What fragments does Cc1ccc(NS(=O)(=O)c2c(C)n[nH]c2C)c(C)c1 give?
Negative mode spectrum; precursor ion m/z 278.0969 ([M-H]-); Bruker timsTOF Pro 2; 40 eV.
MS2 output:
strong (>30%): 95.0621
medium (5-30%): 94.0541 158.0154 159.0231
